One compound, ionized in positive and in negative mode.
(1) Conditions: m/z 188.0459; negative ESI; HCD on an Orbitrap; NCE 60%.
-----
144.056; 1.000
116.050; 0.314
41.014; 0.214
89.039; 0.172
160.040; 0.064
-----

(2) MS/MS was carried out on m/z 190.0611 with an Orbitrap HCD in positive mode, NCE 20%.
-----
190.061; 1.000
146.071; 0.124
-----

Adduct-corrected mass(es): 189.0532 from 188.0459 as [M-H]-, 189.0538 from 190.0611 as [M+H]+.
Identify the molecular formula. C9H7N3O2
Formula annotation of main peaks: from the [M+H]+ precursor, 146.071 C8H8N3+
Tentative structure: O=C(O)c1ccc(-c2ncn[nH]2)cc1
